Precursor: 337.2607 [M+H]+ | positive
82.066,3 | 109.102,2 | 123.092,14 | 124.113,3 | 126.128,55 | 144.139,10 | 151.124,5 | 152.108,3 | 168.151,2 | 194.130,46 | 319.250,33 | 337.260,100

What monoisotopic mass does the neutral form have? 336.2525
Candidate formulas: C18H32N4O2 (+2.7 ppm), C13H33ClN8 (+5.2 ppm), C16H31F3N4 (+9.9 ppm); 12 CHNOPSFCl formulas within 10 ppm
Proposed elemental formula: C18H32N4O2
Losses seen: H2O (water) to 319.250
Which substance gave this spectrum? 2,2,6,6-tetramethyl-N-[3-(1,3,5-trimethyl-1H-pyrazol-4-yl)propyl]morpholine-4-carboxamide
Structure, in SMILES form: Cc1nn(C)c(C)c1CCCNC(=O)N1CC(C)(C)OC(C)(C)C1
Which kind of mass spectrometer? Bruker timsTOF Pro 2
CE: 20/40/60 eV combined
Collision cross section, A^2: 184.8
